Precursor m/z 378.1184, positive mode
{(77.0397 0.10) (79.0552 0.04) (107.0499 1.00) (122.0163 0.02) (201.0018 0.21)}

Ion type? [M+H]+. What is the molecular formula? C19H20FNO4S. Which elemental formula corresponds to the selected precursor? C19H21FNO4S+. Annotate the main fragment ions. 201.0018 C8H6FO3S+. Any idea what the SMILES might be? CS(=O)(=O)c1ccc(F)c(C(=O)N(Cc2cccc(O)c2)CC2CC2)c1. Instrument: Bruker timsTOF Pro 2. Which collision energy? 40 eV. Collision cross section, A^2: 204.5.
